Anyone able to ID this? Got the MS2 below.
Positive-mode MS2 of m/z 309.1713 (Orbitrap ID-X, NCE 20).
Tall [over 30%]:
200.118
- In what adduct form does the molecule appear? [M+H]+
- Assign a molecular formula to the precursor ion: C18H21N4O+
- Fragmentation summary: 200.118 C12H14N3+
- Neutral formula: C18H20N4O
- Functional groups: nitrile, pyridine, piperidine
- Connectivity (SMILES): C1CN(c2cccc(C#N)n2)CCC1COc1ncccc1C
